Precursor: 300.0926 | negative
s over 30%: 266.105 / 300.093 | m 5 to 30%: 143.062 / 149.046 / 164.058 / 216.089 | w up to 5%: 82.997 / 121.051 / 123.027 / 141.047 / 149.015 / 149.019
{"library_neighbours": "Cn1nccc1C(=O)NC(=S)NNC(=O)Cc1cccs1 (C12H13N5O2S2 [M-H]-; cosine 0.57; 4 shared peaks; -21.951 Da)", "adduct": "[M-H]-", "neutral_mass": "301.0997", "formula": "C14H15N5OS", "fragments": "216.089 C10H10N5O-, 164.058 C6H6N5O-, 149.046 C6H5N4O-", "smiles": "Cn1ncc2c(=O)[nH]c(N3CCCC3c3cccs3)nc21", "name": "1-methyl-6-[2-(thiophen-2-yl)pyrrolidin-1-yl]-1H,4H,5H-pyrazolo[3,4-d]pyrimidin-4-one", "instrument": "Bruker timsTOF Pro 2", "collision_energy": "stepped 20/40/60 eV", "ccs": "172.8"}
